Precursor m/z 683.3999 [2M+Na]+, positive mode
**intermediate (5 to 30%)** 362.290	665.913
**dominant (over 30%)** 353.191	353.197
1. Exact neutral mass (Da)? 330.2056
2. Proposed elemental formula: C18H26N4O2
3. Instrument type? Bruker timsTOF Pro 2
4. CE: 60 eV
5. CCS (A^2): 252.2
